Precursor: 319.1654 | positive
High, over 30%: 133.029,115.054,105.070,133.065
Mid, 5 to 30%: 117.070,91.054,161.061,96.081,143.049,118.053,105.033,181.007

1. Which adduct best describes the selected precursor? [M+H]+
2. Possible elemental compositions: C9H24ClFN6O3 (-0.4 ppm), C17H22N2O4 (+0.5 ppm), C20H21F3 (-4.4 ppm), C7H21ClF2N10 (-8.2 ppm); 34 CHNOPSFCl formulas within 10 ppm
3. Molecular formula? C17H22N2O4
4. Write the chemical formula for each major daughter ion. 133.029 C8H5O2+, 115.054 C9H7+, 105.070 C8H9+
5. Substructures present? amide, alcohol, benzene ring, piperidine
6. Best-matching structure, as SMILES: NC(=O)CC1(O)CCCN(C(=O)c2ccccc2OC2CC2)C1
7. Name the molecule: 2-[1-(2-cyclopropoxybenzoyl)-3-hydroxypiperidin-3-yl]acetamide
8. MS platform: Bruker timsTOF Pro 2
9. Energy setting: 40 eV
10. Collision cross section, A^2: 170.7
